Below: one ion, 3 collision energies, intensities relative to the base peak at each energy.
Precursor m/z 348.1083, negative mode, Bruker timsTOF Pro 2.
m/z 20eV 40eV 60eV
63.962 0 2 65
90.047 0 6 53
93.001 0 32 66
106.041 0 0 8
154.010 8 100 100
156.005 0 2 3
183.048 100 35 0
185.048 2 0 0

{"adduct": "[M-H]-", "fragments": "183.048 C9H11O2S-; 93.001 C2H5O2S-; 90.047 C7H6-; 63.962 O2S-", "formula": "C18H20FNO3S", "smiles": "CCS(=O)(=O)c1cccc(CC(=O)NCc2ccc(C)c(F)c2)c1"}
